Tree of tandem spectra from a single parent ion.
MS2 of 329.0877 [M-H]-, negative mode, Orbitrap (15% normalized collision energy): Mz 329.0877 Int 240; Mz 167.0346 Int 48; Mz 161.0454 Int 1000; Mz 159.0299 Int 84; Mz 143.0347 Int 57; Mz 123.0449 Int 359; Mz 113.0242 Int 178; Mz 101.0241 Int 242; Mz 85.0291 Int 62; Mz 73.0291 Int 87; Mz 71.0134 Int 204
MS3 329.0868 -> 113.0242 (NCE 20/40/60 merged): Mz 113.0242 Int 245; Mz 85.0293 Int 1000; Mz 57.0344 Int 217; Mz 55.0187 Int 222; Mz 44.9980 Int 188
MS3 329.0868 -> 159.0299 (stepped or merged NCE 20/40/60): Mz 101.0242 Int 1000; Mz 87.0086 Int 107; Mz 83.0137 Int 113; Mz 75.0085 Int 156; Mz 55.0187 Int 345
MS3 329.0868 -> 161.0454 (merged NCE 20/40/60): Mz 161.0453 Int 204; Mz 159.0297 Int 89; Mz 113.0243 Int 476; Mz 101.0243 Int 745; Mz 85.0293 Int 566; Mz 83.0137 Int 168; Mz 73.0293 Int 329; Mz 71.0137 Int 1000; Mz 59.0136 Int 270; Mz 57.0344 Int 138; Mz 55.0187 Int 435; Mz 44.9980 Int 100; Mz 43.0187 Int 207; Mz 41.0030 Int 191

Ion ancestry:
C14H17O9- -(C9H12O6)-> C5H5O3-
C14H17O9- -(C8H10O4)-> C6H7O5-
C14H17O9- -(C8H8O4)-> C6H9O5-
FORMULA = C14H18O9
NAME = Phaseoloidin
SMILES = O=C(O)Cc1cc(O)ccc1OC1OC(CO)C(O)C(O)C1O
MAIN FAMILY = Fabaceae
